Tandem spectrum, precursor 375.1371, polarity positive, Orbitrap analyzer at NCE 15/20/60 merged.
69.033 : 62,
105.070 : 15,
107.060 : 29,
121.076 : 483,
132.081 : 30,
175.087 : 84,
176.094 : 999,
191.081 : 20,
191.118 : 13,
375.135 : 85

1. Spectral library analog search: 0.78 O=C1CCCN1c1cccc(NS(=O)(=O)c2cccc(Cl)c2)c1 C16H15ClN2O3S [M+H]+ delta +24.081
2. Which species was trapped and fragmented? [M+H]+
3. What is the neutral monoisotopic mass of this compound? 374.1300
4. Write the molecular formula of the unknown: C19H22N2O4S
5. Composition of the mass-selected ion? C19H23N2O4S+
6. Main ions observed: 176.094 C10H12N2O+, 175.087 C10H11N2O+, 121.076 C7H9N2+, 69.033 C4H5O+
7. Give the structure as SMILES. COc1cc(C)c(C)cc1S(=O)(=O)Nc1ccc(N2CCCC2=O)cc1
